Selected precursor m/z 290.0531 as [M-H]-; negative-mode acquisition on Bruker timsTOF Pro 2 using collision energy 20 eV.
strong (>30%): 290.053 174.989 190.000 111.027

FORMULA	C11H17NO4S2
SMILES	Cc1cc(C)c(S(=O)(=O)NC(C(=O)O)C(C)C)s1
